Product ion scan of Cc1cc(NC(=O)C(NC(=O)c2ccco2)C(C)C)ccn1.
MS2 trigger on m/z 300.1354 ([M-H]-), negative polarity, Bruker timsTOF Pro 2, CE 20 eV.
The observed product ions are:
#Product m/z,Relative intensity,annotation
79.019,3,C5H3O-
107.062,92,C6H7N2-
192.067,67,C10H10NO3-
232.109,31,C12H14N3O2-
300.135,100,C16H18N3O3-
